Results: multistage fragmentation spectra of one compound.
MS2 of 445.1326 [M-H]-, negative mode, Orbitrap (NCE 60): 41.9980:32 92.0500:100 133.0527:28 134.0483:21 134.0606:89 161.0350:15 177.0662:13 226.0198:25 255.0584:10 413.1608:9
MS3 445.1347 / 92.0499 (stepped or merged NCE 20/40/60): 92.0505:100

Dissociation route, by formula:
C24H21N4O3S-, minus C18H15N3O3S gives C6H6N-
formula: C24H22N4O3S
smiles: CCN1C(=O)c2cccnc2Sc2cc(CNC(=O)c3ccc(NC(C)=O)cc3)ccc21
name: 4-ACETAMIDO-N-[(6-ETHYL-5-OXO-5,6-DIHYDROPYRIDO[2,3-B][1,5]BENZOTHIAZEPIN-9-YL)METHYL]BENZAMIDE
